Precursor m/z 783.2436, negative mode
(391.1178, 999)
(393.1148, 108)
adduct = [2M-H]-
formula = C18H21ClN4O4
fragments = 391.1178 C18H20ClN4O4-
instrument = Bruker timsTOF Pro 2
collision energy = 20 eV
ccs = 275.8
